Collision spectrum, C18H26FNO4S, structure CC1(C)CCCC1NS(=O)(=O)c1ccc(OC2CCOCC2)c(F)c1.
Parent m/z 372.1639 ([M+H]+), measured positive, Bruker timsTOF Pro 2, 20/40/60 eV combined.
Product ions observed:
+, 0-5%: 83.030; 127.019; 139.031; 276.071 | ++, 5-30%: 85.065; 111.024; 174.987; 192.014; 259.045 | +++, 30-100%: 97.101
Ion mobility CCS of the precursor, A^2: 193.2
